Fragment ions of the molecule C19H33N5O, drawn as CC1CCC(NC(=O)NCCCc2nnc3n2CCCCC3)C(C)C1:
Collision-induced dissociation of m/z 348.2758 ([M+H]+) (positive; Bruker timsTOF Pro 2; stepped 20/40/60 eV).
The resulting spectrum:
strong (>30%): 221.1404 [C11H17N4O+]
medium (5-30%): 122.0722 [C6H8N3+] 123.0800 [C8H11O+] 136.0880 [C7H10N3+] 178.1350 [C10H16N3+] 195.1610 [C10H19N4+] 348.2760 [C19H34N5O+]
